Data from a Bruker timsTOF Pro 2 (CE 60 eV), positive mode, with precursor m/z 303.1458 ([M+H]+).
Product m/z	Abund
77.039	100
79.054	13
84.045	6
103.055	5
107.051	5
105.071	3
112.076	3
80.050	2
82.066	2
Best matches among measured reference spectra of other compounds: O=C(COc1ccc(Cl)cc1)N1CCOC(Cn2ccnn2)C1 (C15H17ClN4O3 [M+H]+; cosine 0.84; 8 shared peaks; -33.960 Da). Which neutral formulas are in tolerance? C15H18N4O3 (+2.1 ppm), C13H20F2N4S (+2.8 ppm), C14H23ClN2O3 (-4.0 ppm), C10H18F4N4O2 (+6.4 ppm); 33 CHNOPSFCl formulas within 10 ppm. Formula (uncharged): C15H18N4O3. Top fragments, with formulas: 107.051 C7H7O+, 84.045 C4H6NO+, 79.054 C6H7+, 77.039 C6H5+. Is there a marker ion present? 77.039 = phenyl. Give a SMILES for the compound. O=C(COc1ccccc1)N1CCOC(Cn2ccnn2)C1.
